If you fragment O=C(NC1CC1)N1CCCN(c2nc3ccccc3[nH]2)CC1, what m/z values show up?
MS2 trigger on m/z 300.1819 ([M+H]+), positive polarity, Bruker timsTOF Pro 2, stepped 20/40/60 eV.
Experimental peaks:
mz,intensity,formula
83.0605,38,C4H7N2+
113.1078,17,C6H13N2+
119.0608,19,C7H7N2+
146.0721,37,C8H8N3+
160.0875,36,C9H10N3+
172.0875,15,C10H10N3+
174.1033,29,C10H12N3+
215.0931,23,C11H11N4O+
217.1454,100,C12H17N4+
221.1289,35,
243.1246,57,C13H15N4O+
300.1827,85,C16H22N5O+
CCS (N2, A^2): 166.0
